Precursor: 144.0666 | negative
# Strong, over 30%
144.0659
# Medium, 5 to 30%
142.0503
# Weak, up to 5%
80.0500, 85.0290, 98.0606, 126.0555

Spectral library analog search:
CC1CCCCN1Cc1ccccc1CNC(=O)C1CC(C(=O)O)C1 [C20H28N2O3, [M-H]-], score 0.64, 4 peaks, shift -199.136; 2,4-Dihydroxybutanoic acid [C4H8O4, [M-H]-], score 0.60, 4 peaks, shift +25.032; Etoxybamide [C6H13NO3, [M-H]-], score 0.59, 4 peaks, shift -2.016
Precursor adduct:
[M-H]-
State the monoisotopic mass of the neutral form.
145.0739
Empirical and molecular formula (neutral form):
C6H11NO3
Fragment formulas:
98.0606 C5H8NO-, 85.0290 C4H5O2-, 80.0500 C5H6N-
Proposed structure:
CC1(C(=O)O)CC(O)CN1
Instrument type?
Orbitrap ID-X
Energy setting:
20% (normalized)
